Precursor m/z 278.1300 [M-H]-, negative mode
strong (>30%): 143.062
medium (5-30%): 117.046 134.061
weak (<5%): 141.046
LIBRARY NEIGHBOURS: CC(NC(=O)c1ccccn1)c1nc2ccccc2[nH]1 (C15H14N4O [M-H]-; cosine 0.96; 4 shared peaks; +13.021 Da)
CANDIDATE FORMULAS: C17H17N3O (+0.4 ppm), C9H18F5N3O (+1.0 ppm), C16H22ClNO (-6.1 ppm), C11H19F2N3O3 (-7.8 ppm); 15 CHNOPSFCl formulas within 10 ppm
FORMULA: C17H17N3O
SMILES: Cc1ccc(C(=O)NC(C)c2nc3ccccc3[nH]2)cc1
INSTRUMENT: Bruker timsTOF Pro 2
COLLISION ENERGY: 40 eV
CCS: 173.4
